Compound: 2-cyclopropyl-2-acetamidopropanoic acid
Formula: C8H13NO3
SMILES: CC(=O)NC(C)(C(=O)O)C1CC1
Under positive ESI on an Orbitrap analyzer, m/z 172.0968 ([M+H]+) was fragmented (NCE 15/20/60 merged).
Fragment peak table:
113.0594, 100
172.0968, 81
60.0441, 81
126.0910, 72
130.0860, 70
43.0178, 67
84.0805, 63
57.0334, 41
67.0541, 36
112.0754, 33
95.0489, 33
42.0339, 23
85.0644, 19
41.0386, 16
65.0386, 11
88.0390, 9
102.0910, 5
57.0698, 5
45.0336, 4
69.0695, 3
